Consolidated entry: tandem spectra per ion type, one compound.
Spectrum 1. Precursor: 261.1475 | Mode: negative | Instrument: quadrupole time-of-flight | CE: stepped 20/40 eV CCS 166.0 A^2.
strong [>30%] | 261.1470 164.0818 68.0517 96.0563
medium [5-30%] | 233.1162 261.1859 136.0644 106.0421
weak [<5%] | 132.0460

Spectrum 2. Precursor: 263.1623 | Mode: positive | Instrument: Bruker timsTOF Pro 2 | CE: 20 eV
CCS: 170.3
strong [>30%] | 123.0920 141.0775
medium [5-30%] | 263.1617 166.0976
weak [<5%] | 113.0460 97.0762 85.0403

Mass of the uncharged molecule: 262.1548 from 261.1475 as [M-H]-, 262.1550 from 263.1623 as [M+H]+.
Question: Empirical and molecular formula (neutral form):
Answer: C12H18N6O
Question: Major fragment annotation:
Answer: from the [M-H]- precursor, 233.1162 C10H13N6O-; 164.0818 C8H10N3O-; 106.0421 C5H4N3-; 96.0563 C4H6N3-
Question: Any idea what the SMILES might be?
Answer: CCn1nncc1C(=O)NC(C)c1cn(C)nc1C
